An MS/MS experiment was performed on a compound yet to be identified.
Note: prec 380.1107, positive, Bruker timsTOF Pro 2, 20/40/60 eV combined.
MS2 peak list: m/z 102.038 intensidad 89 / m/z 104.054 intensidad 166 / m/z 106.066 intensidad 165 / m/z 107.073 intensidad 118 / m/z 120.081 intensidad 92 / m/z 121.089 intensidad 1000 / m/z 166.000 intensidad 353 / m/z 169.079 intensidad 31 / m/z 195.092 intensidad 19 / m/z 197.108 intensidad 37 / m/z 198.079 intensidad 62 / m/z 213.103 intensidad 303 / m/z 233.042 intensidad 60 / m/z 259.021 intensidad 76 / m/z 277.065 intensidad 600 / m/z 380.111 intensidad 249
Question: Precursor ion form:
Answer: [M+H]+
Question: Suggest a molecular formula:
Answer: C17H21N3O3S2
Question: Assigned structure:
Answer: Cc1ccc(C)c(NC(=O)c2cc(S(=O)(=O)N3CCSCC3)c[nH]2)c1
